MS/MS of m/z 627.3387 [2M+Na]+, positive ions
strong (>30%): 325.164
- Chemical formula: C16H22N4O2
- MS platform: Bruker timsTOF Pro 2
- CE: stepped 20/40/60 eV
- Collision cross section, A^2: 245.9
